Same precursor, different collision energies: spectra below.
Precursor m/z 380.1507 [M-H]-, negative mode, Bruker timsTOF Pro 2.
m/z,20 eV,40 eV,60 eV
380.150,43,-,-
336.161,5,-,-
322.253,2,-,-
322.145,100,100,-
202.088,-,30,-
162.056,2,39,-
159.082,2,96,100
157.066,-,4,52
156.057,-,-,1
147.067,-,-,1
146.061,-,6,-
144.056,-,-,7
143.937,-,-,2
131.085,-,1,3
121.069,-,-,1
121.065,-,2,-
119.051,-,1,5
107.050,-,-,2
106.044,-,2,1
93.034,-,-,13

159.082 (C11H11O-) becomes the base peak at high energy, while 322.145 (C20H20NO3-) holds that role at low energy.
Q: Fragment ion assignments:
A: 322.145 C20H20NO3-; 202.088 C12H12NO2-; 162.056 C9H8NO2-; 159.082 C11H11O-; 157.066 C11H9O-; 93.034 C6H5O-
Q: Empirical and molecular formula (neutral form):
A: C22H23NO5
Q: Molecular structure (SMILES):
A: Cc1ccc(C)c2c(C)c(C(=O)NCCc3ccc(OCC(=O)O)cc3)oc12
